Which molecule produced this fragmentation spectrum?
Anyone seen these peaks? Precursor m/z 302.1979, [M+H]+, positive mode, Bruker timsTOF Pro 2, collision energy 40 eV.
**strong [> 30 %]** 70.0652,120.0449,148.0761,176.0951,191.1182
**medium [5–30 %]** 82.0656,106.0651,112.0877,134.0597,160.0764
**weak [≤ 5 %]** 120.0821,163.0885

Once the [M+H]+ adduct is accounted for, M = 302.1979 - 1.0073 = 301.1906 Da.
Entry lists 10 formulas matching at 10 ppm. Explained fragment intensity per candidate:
C16H23N5O +1.2 ppm, 100%
C14H28N3O2P -4.3 ppm, 40%
C15H27NO5 +5.6 ppm, 61%
The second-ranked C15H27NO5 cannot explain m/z 163.0885, whereas C16H23N5O assigns it as C9H11N2O+.
C16H23N5O explains the most fragment signal, so it is taken as the formula (+1.2 ppm, 8 rings plus double bonds).
Fragment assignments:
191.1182 C11H15N2O+, loss of C5H9N3
176.0951 C8H10N5+, loss of C8H14O
160.0764 C10H10NO+, loss of C6H14N4
148.0761 C9H10NO+, loss of C7H14N4
134.0597 C8H8NO+, loss of C8H16N4
120.0449 C7H6NO+, loss of C9H18N4
106.0651 C7H8N+, loss of C9H16N4O
82.0656 C5H8N+, loss of C11H16N4O
70.0652 C4H8N+, loss of C12H16N4O
The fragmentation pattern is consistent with CCc1nnc(CN2CCN(c3ccccc3O)CC2)n1C, formula C16H23N5O.
